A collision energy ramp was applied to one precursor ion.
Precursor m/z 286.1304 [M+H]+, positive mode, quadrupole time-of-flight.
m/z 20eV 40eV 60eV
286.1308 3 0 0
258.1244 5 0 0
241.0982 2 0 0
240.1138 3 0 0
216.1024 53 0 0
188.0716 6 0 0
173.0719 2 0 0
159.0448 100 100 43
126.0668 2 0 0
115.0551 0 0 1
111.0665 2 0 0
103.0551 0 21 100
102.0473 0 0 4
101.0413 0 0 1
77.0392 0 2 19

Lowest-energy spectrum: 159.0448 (C10H7O2+) on top. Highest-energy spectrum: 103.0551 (C8H7+) on top.
1. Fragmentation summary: 216.1024 C13H14NO2+; 159.0448 C10H7O2+; 103.0551 C8H7+; 77.0392 C6H5+
2. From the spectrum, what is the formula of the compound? C14H15N5O2
3. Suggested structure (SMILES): Cc1cccc2cc(C(=O)NCCCc3nn[nH]n3)oc12
4. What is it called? 7-methyl-N-[3-(2H-1,2,3,4-tetrazol-5-yl)propyl]-1-benzofuran-2-carboxamide
